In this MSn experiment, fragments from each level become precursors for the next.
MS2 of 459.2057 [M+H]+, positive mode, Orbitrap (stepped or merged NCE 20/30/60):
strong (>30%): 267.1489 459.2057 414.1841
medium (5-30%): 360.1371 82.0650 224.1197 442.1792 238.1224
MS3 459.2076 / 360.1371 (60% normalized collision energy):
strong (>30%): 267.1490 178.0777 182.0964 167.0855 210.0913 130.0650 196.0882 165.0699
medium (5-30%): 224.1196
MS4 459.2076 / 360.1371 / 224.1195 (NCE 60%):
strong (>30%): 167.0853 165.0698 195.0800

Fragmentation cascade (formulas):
C23H31N4O4S+, minus C5H9NO gives C18H22N3O3S+
Q: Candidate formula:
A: C23H30N4O4S
Q: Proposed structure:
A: C(C)c1ccc(-c2nn(C)c(=O)c3c2CCCC3)cc1S(=O)(=O)N1CCC(C(N)=O)CC1
